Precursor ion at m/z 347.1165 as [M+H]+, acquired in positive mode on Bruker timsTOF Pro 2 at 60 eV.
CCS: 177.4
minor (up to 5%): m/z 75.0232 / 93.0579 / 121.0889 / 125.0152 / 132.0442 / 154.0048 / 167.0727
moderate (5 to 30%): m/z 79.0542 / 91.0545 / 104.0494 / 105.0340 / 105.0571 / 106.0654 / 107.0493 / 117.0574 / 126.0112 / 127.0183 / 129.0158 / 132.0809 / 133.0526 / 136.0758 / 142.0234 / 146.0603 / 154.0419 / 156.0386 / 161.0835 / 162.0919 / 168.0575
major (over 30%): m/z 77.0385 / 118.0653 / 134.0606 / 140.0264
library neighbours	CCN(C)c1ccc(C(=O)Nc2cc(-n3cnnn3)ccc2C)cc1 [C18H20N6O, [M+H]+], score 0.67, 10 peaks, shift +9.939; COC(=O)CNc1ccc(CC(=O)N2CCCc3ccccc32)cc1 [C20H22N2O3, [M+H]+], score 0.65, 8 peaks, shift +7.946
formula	C18H19ClN2O3
fragments	140.0264 C7H7ClN+, 134.0606 C8H8NO+, 127.0183 C9H3O+, 118.0653 C8H8N+, 77.0385 C6H5+
groups	amide, benzene ring, aryl chloride
smiles	CCN(C(=O)COc1cccc(C(=O)NC)c1)c1ccccc1Cl
